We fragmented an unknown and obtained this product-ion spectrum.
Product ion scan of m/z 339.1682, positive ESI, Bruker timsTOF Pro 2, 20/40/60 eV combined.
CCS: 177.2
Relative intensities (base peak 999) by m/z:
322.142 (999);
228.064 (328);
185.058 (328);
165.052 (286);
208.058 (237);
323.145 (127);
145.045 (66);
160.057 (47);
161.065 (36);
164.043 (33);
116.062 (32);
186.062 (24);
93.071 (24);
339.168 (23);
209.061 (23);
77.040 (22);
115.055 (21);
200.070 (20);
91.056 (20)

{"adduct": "[M+H]+", "neutral_losses": "H3N (ammonia) to 322.142", "formula": "C18H21F3N2O", "rdbe": "8", "groups": "amide, primary amine, benzene ring, trifluoromethyl", "smiles": "NC1CC2CC(C(=O)N3CCc4c(cccc4C(F)(F)F)C3)CC12"}
